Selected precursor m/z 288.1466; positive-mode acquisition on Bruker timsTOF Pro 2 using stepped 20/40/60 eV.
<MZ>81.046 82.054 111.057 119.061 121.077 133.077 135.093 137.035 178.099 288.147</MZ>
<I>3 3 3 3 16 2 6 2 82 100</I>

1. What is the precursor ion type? [M+H]+
2. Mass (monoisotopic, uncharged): 287.1382
3. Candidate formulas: C11H18FN5O3 (-0.2 ppm), C14H17N5O2 (+3.8 ppm), C8H19F2N5O4 (-4.1 ppm), C9H17F4N5O (+8.4 ppm), C9H15F2N9 (-8.8 ppm); 19 CHNOPSFCl formulas within 10 ppm
4. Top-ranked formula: C14H17N5O2
5. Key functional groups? amide; methoxy; imidazole
6. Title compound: N-({5H,6H,7H,8H-imidazo[1,2-a]pyridin-6-yl}methyl)-6-methoxypyridazine-3-carboxamide
7. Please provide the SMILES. COc1ccc(C(=O)NCC2CCc3nccn3C2)nn1
